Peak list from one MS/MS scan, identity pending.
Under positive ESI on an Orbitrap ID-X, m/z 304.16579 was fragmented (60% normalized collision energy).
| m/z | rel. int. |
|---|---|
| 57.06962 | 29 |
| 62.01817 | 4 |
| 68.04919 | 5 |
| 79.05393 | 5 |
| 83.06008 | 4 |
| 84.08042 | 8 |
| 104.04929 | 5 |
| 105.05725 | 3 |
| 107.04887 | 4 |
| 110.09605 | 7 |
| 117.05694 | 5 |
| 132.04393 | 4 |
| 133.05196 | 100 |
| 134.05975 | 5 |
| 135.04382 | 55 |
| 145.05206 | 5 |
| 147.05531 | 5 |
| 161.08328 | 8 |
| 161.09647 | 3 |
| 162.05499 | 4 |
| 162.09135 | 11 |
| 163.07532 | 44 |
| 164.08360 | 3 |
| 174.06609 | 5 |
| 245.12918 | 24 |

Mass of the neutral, [M+H]+ basis: 304.16579 - 1.0073 = 303.1585 Da
Within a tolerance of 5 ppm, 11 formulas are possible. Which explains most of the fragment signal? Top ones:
C16H21N3O3 +0.7 ppm, 99%
C9H21N9OS -1.5 ppm, 73%
C10H22N7O2P +4.1 ppm, 94%
Fragment-based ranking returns C16H21N3O3; error = +0.7 ppm, RDBE = 8.
Explained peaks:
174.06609 C9H8N3O+, loss of C7H14O2
147.05531 C8H7N2O+, loss of C8H15NO2
107.04887 C7H7O+, loss of C9H15N3O2
84.08042 C5H10N+, loss of C11H12N2O3
79.05393 C6H7+, loss of C10H15N3O3
68.04919 C4H6N+, loss of C12H16N2O3
57.06962 C4H9+, loss of C12H13N3O3; butyl cation
All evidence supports C16H21N3O3 with the connectivity CCCCC(=O)Nc1nonc1-c1ccc(OCC)c(C)c1.
